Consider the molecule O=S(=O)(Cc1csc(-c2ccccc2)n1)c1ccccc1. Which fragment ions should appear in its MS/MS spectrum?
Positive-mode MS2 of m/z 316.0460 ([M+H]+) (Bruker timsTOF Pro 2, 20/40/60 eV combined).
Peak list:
pk 70.9950 187
pk 77.0386 21 C6H5+
pk 104.0497 229
pk 174.0379 999 C10H8NS+
pk 316.0465 281 C16H14NO2S2+
CCS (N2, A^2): 169.7
